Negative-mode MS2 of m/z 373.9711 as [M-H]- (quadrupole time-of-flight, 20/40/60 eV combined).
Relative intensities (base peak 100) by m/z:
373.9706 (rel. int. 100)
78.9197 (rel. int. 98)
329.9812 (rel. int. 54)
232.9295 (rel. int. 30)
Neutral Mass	374.9776
Precursor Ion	C13H13BrNO5S-
Fragments	329.9812 C12H13BrNO3S-; 232.9295 C7H6BrO2S-; 78.9197 Br-
Neutral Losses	CO2 (carbon dioxide) to 329.9812
Diagnostic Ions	78.9197 = bromide
Formula	C13H14BrNO5S
Rdbe	7
Groups	carboxylic acid, amide, benzene ring, pyrrolidine, aryl bromide
Smiles	CS(=O)(=O)c1cc(C(=O)N2CCC(C(=O)O)C2)ccc1Br
